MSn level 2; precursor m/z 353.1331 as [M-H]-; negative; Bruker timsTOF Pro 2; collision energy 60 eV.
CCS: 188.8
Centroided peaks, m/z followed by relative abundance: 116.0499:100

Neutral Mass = 354.1402
Candidate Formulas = C20H22N2O2S (+0.5 ppm), C13H25ClFN4O2P (+4.5 ppm), C25H19FO (-4.6 ppm); 76 CHNOPSFCl formulas within 10 ppm
Formula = C20H22N2O2S
Smiles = CC(C)c1cccc2c1CCN(S(=O)(=O)Cc1cccc(C#N)c1)C2
